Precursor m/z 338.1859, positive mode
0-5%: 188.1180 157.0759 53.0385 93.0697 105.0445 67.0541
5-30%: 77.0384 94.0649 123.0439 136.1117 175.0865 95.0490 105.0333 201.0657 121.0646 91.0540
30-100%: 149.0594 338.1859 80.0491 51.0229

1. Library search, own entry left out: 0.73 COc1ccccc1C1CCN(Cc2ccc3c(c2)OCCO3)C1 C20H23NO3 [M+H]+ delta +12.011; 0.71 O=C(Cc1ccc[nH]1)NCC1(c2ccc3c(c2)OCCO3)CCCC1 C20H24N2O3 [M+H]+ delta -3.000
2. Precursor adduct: [M+H]+
3. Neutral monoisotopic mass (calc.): 337.1790
4. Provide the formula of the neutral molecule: C20H23N3O2
5. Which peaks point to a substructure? 77.0384 = phenyl
6. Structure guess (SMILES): Cc1cc(=O)[nH]c2cc(NC(=O)C(CC(C)C)n3cccc3)ccc12
7. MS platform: Orbitrap ID-X, MSn scans merged into one pseudo-MS2
8. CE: merged NCE 20/30/40/45/60
